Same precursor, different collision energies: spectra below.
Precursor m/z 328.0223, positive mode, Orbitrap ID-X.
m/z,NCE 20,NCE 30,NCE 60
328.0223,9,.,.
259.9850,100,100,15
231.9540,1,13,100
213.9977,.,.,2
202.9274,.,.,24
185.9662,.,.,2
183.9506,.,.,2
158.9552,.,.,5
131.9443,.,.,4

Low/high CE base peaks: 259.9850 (C8H11BrN3S+) / 231.9540 (C6H7BrN3S+).
- What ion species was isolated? [M+H]+
- Fragmentation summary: 259.9850 C8H11BrN3S+; 231.9540 C6H7BrN3S+; 202.9274 C5H4BrN2S+
- Which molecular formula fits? C11H14BrN5S
- Proper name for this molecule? 5-bromo-N-[3-(1H-imidazol-1-yl)propyl]-2-(methylsulfanyl)pyrimidin-4-amine
- Suggested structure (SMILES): CSc1ncc(Br)c(NCCCn2ccnc2)n1
